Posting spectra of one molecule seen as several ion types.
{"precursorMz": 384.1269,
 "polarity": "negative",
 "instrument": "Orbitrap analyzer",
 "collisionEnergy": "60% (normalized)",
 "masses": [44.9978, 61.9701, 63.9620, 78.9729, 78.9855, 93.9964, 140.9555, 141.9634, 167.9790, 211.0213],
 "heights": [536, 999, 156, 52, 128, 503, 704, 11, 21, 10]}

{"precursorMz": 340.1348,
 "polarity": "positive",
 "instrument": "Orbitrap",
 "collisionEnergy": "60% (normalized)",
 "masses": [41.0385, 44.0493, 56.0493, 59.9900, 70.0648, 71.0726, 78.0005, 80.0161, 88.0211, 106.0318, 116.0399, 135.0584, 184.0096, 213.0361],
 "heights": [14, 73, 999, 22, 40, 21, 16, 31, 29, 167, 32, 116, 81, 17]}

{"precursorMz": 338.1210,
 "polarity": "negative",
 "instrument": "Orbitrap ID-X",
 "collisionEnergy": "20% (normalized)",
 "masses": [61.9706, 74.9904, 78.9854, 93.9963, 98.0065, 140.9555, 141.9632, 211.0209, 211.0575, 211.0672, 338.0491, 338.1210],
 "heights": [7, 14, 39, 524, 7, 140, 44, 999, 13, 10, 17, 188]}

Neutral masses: 339.1287 from 384.1269 as [M+HCOO]-; 339.1275 from 340.1348 as [M+H]+; 339.1283 from 338.1210 as [M-H]-.
Which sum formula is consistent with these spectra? C12H25N3O4S2. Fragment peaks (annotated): from the [M+HCOO]- precursor, 140.9555 CH3NO3S2-, 78.9855 CH3O2S-, 63.9620 O2S-, 61.9701 NOS-. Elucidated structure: CCC(C)(C)CNC(=O)N1CCS(=O)(=NS(C)(=O)=O)CC1.
